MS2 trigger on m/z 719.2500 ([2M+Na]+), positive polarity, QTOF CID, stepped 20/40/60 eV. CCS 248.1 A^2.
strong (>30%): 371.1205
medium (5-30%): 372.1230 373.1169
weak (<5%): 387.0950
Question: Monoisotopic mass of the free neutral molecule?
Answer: 348.1308
Question: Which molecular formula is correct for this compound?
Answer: C18H21FN2O2S
